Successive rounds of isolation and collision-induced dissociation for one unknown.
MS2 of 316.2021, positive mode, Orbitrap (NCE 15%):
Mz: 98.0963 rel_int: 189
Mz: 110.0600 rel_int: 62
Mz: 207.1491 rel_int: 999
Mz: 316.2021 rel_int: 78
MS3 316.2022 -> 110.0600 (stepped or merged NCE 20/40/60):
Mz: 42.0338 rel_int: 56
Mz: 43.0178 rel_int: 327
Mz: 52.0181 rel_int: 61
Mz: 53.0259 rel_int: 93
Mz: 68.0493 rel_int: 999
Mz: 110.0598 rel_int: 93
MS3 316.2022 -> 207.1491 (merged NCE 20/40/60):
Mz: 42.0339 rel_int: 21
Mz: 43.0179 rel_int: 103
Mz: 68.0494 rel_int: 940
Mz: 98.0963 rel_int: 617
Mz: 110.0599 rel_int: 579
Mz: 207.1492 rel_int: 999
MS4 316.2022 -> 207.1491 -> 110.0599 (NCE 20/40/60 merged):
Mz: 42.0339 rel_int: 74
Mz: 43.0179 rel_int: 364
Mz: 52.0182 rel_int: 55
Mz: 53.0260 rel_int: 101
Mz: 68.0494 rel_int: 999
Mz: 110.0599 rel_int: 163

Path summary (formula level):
C18H26N3O2+ -(C12H18N2O)-> C6H8NO+
C18H26N3O2+ -(C6H7NO)-> C12H19N2O+ -(C6H11N)-> C6H8NO+
Q: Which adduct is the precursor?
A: [M+H]+
Q: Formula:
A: C18H25N3O2
Q: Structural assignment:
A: o1nc(C)c(CN2CCC(COc3ncccc3C)CC2)c1C
